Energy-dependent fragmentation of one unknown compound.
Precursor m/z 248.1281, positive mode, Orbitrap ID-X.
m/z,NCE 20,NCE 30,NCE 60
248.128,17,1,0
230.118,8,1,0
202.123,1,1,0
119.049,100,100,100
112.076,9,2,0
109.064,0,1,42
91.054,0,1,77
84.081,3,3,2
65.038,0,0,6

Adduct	[M+H]+
Fragments	119.049 C8H7O+, 91.054 C7H7+
Formula	C14H17NO3
Smiles	Cc1ccc(C(=O)N2CCCC(C(=O)O)C2)cc1
